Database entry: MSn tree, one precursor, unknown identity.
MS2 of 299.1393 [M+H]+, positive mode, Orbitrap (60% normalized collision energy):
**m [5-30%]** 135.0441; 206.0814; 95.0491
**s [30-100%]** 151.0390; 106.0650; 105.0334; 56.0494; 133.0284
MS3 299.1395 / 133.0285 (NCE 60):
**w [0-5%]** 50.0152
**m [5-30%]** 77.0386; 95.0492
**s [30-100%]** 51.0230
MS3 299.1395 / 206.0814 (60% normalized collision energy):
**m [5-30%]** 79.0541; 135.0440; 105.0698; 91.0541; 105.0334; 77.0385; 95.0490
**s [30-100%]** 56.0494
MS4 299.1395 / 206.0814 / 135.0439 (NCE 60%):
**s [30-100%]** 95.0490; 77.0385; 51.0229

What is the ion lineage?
C17H19N2O3+, minus C9H14N2O gives C8H5O2+
C17H19N2O3+, minus C6H7N gives C11H12NO3+, minus C3H5NO gives C8H7O2+
Formula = C17H18N2O3
Smiles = O=C(O)c1cccc2c1OCCN(CCc1cccnc1)C2
